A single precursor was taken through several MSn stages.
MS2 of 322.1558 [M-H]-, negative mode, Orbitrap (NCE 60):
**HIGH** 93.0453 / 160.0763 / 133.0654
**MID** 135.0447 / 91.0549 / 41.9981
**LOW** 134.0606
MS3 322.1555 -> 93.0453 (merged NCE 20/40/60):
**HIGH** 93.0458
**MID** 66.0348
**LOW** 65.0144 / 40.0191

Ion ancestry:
C19H20N3O2- -(C14H15NO2)-> C5H5N2-
{"formula": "C19H21N3O2", "smiles": "c1(C(=O)N2CCCC(C(=O)Nc3ccncc3)C2)ccc(C)cc1"}
